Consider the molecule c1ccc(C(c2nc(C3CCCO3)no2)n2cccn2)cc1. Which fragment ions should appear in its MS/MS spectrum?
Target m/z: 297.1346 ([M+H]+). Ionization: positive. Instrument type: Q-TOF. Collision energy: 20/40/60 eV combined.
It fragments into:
71.0501 (100, C4H7O+), 77.0397 (3, C6H5+), 104.0501 (8), 131.0617 (8, C8H7N2+), 132.0454 (26), 134.0613 (2), 157.0769 (36, C10H9N2+), 159.0554 (6, C9H7N2O+), 227.0936 (11, C12H11N4O+), 229.0978 (19, C13H13N2O2+), 297.1367 (4, C16H17N4O2+)
